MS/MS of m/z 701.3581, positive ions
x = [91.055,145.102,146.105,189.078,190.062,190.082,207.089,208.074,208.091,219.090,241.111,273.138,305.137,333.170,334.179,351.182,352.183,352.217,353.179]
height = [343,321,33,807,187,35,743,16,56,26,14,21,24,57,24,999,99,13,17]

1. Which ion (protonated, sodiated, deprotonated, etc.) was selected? [2M+H]+
2. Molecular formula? C20H22N4O2
3. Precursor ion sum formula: C40H45N8O4+
4. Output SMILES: Cc1cc(C(=O)NCC2(c3ccccc3)CCC2)c2c(=O)[nH]n(C)c2n1
5. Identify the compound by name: 1,6-dimethyl-3-oxo-N-[(1-phenylcyclobutyl)methyl]-1H,2H,3H-pyrazolo[3,4-b]pyridine-4-carboxamide
6. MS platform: Bruker timsTOF Pro 2
7. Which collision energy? 60 eV
8. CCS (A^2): 290.8
